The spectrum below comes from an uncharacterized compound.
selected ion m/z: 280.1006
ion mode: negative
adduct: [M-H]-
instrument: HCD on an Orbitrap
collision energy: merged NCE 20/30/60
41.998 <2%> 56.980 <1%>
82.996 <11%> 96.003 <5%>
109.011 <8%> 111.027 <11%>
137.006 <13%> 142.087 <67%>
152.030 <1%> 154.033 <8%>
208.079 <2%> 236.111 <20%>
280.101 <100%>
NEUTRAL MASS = 281.1086
DIAGNOSTIC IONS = 41.998 = cyanate
FORMULA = C14H19NO3S
RDBE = 6
SMILES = O=C(O)CC1CCN(C(=O)CCc2ccsc2)CC1
